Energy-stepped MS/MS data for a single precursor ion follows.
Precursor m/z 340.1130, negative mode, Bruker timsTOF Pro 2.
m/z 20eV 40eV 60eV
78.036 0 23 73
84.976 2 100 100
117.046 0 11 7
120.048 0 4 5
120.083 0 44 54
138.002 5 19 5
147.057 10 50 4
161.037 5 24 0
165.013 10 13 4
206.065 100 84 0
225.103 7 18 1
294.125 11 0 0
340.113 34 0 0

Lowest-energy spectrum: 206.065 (C11H12NOS-) on top. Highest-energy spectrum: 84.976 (C3HOS-) on top.
ADDUCT: [M-H]-
FRAGMENTS: 294.125 C17H16N3O2-, 206.065 C11H12NOS-, 165.013 C7H5N2OS-, 161.037 C8H5N2O2-, 147.057 C8H7N2O-, 120.083 C8H10N-, 117.046 C7H5N2-, 84.976 C3HOS-
FORMULA: C18H19N3O2S
SMILES: Cc1ccc(NC(=O)C2CSCN2C(=O)c2cccnc2)c(C)c1
